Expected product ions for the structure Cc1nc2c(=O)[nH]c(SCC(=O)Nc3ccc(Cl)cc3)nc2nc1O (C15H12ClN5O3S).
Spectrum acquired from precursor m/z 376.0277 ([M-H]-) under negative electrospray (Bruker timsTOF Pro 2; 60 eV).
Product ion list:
m/z (Th) & RA & annotation \\
107.025 & 2 &  \\
115.030 & 7 &  \\
122.036 & 2 &  \\
134.036 & 11 &  \\
150.031 & 11 &  \\
151.007 & 100 &  \\
177.042 & 47 & C7H5N4O2- \\
190.050 & 2 &  \\
209.014 & 3 & C7H5N4O2S- \\
Collision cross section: 184.9
